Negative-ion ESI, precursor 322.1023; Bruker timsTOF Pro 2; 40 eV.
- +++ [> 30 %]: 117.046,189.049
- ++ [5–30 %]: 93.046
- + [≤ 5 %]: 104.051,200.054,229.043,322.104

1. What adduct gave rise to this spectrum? [M-H]-
2. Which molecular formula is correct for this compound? C18H17N3OS
3. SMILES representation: Cc1csc(-c2ccc(NC(=O)CCc3ccccn3)cc2)n1
